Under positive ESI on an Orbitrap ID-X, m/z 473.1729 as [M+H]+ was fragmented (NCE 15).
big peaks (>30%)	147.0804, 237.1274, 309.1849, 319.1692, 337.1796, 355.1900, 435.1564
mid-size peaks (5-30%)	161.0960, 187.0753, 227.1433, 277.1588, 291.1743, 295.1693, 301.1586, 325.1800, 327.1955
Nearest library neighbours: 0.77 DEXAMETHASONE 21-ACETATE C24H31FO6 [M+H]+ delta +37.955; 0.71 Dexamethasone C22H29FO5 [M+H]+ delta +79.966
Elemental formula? C22H30FO8P
Any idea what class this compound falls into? Pregnane steroids
Please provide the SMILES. CC1CC2C3CCC4=CC(=O)C=CC4(C)C3(F)C(O)CC2(C)C1(O)C(=O)COP(=O)(O)O
